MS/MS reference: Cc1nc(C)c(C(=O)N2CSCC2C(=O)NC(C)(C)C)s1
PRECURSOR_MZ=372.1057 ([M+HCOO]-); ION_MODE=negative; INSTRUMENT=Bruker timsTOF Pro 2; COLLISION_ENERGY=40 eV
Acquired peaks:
+++ above 30% of base peak at m/z 158.065 / 167.082.
++ 5-30% at m/z 112.022 / 199.001 / 280.114.
+ below 5% at m/z 70.995 / 165.013.
